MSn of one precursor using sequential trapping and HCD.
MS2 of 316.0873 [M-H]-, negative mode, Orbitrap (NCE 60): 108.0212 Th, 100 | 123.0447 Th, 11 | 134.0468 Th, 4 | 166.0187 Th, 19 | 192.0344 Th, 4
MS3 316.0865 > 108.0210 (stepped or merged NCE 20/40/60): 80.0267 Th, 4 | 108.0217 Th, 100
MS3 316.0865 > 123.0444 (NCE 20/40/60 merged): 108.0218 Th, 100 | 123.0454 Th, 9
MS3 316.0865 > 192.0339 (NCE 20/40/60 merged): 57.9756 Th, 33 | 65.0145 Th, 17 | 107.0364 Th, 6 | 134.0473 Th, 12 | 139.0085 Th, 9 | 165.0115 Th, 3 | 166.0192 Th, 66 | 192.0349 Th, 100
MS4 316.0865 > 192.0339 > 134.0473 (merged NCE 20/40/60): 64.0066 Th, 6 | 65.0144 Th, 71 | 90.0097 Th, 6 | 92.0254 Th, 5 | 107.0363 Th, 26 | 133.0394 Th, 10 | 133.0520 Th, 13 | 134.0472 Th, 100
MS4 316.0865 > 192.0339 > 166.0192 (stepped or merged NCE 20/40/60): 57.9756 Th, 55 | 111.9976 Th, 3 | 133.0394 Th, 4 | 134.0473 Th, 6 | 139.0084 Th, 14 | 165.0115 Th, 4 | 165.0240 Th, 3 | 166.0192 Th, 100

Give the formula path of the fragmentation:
C14H14N5O2S- -(C7H7N5S)-> C7H7O2-
C14H14N5O2S- -(C7H8O2)-> C7H6N5S- -(C2H2S)-> C5H4N5-
C14H14N5O2S- -(C7H8O2)-> C7H6N5S- -(C2H2)-> C5H4N5S-
Formula	C14H15N5O2S
Class	Imidazopyrimidines
Smiles	c1(N)ncnc2nc(SCCOc3ccccc3OC)[nH]c12
Name	8-{[2-(2-methoxyphenoxy)ethyl]thio}-9H-purin-6-amine
